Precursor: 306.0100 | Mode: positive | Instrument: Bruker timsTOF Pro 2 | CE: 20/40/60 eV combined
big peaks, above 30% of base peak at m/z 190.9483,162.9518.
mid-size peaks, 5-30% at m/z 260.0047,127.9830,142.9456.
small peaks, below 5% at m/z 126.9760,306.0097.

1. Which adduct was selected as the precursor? [M+H]+
2. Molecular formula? C12H10Cl2FNO3
3. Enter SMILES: O=C(O)C1CCCN1C(=O)c1cc(F)c(Cl)cc1Cl
4. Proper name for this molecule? (2R)-1-(2,4-dichloro-5-fluorobenzoyl)pyrrolidine-2-carboxylic acid
